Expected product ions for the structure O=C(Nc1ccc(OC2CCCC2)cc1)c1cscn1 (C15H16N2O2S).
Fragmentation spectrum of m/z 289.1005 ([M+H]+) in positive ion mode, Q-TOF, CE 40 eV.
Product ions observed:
83.991 85
109.053 41
111.986 999
203.028 286
